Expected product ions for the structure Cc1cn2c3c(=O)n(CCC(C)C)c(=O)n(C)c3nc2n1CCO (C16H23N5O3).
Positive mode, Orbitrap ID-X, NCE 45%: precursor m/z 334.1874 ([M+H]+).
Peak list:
(221.1031, 100), (193.1080, 54), (334.1872, 21), (264.1089, 10), (235.0603, 9), (91.0538, 5), (149.0816, 4), (152.0815, 3),
(221.0446, 3), (206.0796, 3)
